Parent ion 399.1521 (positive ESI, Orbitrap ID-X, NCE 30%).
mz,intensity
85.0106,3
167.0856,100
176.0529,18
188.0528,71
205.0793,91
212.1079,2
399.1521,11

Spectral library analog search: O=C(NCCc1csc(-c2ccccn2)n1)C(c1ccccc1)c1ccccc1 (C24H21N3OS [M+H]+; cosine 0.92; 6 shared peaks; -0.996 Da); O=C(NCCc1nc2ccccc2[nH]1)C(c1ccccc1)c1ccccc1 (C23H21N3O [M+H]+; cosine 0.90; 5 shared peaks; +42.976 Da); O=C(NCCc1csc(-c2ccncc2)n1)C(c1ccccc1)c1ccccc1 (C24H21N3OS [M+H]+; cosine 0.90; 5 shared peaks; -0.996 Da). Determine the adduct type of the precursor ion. [M+H]+. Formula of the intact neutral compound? C25H22N2OS. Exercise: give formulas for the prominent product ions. 205.0793 C11H13N2S+; 188.0528 C11H10NS+; 176.0529 C10H10NS+; 167.0856 C13H11+. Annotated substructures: amide, benzene ring, thiazole. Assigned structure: O=C(NCCc1csc(-c2ccccc2)n1)C(c1ccccc1)c1ccccc1. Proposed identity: 2,2-diphenyl-N-[2-(2-phenyl-1,3-thiazol-4-yl)ethyl]acetamide.
